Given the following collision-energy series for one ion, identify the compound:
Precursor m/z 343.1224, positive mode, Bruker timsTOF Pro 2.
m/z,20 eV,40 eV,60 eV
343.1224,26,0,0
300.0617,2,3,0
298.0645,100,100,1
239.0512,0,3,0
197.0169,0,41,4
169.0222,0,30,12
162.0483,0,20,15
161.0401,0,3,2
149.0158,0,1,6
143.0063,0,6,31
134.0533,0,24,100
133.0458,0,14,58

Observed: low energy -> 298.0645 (C14H14ClFNO3+) base peak; high energy -> 134.0533 (C9H7F+) base peak.
- Ion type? [M+H]+
- Give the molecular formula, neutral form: C16H20ClFN2O3
- Assigned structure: CN(C)CCN(CC(=O)O)C(=O)C1CC1c1c(F)cccc1Cl
- So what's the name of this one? 2-{1-[2-(2-chloro-6-fluorophenyl)cyclopropyl]-N-[2-(dimethylamino)ethyl]formamido}acetic acid
